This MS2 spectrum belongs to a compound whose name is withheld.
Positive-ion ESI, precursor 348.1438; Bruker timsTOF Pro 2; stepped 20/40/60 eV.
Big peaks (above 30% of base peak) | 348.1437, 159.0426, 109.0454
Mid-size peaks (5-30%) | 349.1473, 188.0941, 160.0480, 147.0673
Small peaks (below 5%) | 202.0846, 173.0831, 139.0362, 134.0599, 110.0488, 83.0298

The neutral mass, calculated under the [M+H]+ assumption, is 348.1438 - 1.0073 = 347.1365 Da.
The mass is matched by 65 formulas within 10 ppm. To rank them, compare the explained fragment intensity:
C14H17F4N5O -1.2 ppm, 90%
C17H16F3N5 +2.1 ppm, 90%
C12H22FN7S2 +0.9 ppm, 87%
C16H21ClF3N3 -3.1 ppm, 83%
Equal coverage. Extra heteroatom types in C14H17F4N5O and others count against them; C17H16F3N5 stands (+2.1 ppm, RDBE 11).
Consistent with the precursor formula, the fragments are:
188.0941 C9H10N5+, loss of C8H7F3
173.0831 C9H9N4+, loss of C8H8F3N
159.0426 C8H6F3+, loss of C9H11N5
147.0673 C7H7N4+, loss of C10H10F3N
It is 3-[4-(2,2,2-trifluoro-1-phenylethyl)piperazin-1-yl]pyrazine-2-carbonitrile, C17H16F3N5; SMILES string N#Cc1nccnc1N1CCN(C(c2ccccc2)C(F)(F)F)CC1.
